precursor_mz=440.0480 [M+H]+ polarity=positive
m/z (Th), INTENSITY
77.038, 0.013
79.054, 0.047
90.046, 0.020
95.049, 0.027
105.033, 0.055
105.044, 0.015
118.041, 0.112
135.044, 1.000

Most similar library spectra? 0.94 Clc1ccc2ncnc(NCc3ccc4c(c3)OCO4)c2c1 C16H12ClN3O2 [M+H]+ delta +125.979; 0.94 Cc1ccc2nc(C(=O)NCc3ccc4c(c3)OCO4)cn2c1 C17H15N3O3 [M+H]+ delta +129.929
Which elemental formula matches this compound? C22H18BrNO4
From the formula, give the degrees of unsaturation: 14
List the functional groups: amide; benzene ring; aryl bromide
Name: N-(1,3-benzodioxol-5-ylmethyl)-4-[(4-bromophenoxy)methyl]benzamide
Report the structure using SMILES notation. C1Oc2ccc(CNC(=O)c3ccc(COc4ccc(Br)cc4)cc3)cc2O1
Instrument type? Orbitrap ID-X
Collision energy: 60% (normalized)
